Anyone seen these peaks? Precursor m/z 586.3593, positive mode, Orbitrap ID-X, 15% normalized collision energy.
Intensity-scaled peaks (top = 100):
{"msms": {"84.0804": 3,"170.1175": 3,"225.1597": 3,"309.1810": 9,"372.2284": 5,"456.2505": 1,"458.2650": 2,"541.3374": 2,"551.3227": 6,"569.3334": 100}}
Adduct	[M+NH4]+
Formula	C31H44N4O6
Class	Carboxylic acids and derivatives / Amino acids, peptides, and analogues
Smiles	CC(C)CC1NC(=O)C(Cc2ccccc2)NC(=O)C(CCCCCC(=O)C2CO2)NC(=O)C2CCCCN2C1=O
